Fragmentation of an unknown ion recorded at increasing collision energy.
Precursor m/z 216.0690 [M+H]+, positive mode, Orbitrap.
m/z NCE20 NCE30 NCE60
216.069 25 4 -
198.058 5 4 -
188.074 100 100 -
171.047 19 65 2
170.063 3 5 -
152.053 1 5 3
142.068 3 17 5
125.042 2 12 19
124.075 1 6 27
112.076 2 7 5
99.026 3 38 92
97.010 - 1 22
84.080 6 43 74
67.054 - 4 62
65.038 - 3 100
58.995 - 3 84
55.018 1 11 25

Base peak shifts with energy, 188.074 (C8H14NO2S+) first, then 65.038 (C5H5+) at the top of the ramp.
{"fragments": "188.074 C8H14NO2S+, 171.047 C8H11O2S+, 142.068 C7H12NS+, 125.042 C7H9S+, 124.075 C7H10NO+, 99.026 C5H7S+, 97.010 C5H5S+, 84.080 C5H10N+", "formula": "C9H13NO3S", "smiles": "O=C(O)C1CSC2(CCCC2)C(=O)N1", "name": "(8S)-10-OXO-6-THIA-9-AZASPIRO[4.5]DECANE-8-CARBOXYLIC ACID"}
